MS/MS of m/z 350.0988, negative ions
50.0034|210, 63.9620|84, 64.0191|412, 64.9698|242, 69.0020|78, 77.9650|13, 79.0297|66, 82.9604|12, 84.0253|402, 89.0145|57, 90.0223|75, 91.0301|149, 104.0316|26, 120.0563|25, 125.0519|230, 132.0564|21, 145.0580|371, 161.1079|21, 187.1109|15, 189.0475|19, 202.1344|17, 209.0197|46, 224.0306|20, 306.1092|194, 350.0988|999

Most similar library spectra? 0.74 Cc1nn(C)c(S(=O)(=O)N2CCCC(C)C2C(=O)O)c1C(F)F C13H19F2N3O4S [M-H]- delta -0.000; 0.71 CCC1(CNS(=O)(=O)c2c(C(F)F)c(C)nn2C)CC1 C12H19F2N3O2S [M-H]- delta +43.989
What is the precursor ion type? [M-H]-
Based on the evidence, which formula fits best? C13H19F2N3O4S
Calculated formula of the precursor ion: C13H18F2N3O4S-
What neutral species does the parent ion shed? CO2 (carbon dioxide) to 306.1092
SMILES: C(F)(F)c1c(C)nn(C)c1S(=O)(=O)N1CCCC(CC(=O)O)C1
Library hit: 2-(1-{[4-(difluoromethyl)-1,3-dimethyl-1H-pyrazol-5-yl]sulfonyl}piperidin-3-yl)acetic acid
Which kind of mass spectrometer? Orbitrap ID-X, MSn scans merged into one pseudo-MS2
Energy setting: stepped or merged NCE 20/40/45/60
